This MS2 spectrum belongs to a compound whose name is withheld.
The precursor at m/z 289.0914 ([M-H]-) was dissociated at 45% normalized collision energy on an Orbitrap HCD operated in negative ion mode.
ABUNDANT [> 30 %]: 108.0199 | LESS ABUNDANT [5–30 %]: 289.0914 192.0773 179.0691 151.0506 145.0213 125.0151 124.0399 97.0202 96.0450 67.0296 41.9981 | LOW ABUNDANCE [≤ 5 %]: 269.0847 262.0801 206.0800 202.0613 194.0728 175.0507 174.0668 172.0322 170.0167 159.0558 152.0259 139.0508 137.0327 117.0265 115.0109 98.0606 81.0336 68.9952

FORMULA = C11H13F3N4O2
SMILES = O=C1CCCC(C(=O)Nc2cnn(CC(F)(F)F)c2)N1
